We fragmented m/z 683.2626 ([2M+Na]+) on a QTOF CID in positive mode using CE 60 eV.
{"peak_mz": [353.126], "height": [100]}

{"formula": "C21H18N2O2", "fragments": "353.126 C21H18N2NaO2+", "rdbe": "14"}
